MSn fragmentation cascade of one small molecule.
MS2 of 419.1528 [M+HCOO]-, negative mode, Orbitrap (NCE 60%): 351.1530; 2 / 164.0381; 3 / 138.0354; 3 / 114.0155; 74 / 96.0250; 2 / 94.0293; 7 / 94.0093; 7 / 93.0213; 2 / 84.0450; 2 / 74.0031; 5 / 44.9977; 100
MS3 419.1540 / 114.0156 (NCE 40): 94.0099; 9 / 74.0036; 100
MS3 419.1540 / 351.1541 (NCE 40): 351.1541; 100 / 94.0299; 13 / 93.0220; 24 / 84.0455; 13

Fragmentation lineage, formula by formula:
C20H21F2N4O4-, minus C15H19N3O4 gives C5H2F2N-
FORMULA: C19H20F2N4O2
SMILES: CC(NC(=O)N1CC2CC(C1)c1cccc(=O)n1C2)c1c(F)cncc1F
